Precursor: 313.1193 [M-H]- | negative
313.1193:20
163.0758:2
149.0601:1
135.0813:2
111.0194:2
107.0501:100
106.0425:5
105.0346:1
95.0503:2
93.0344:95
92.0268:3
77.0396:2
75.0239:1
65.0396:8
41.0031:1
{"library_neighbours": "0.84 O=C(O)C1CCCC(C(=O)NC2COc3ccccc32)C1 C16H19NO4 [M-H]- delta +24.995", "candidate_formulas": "C17H18N2O4 (-0.3 ppm), C14H19FN2O5 (-3.9 ppm), C18H19FN2S (+4.1 ppm); 23 CHNOPSFCl formulas within 5 ppm", "formula": "C17H18N2O4", "precursor_ion": "C17H17N2O4-", "smiles": "Cc1ccc(OCC(=O)NNC(=O)COc2ccccc2)cc1", "instrument": "Orbitrap ID-X, MSn scans merged into one pseudo-MS2", "collision_energy": "merged NCE 20/30/40/60"}
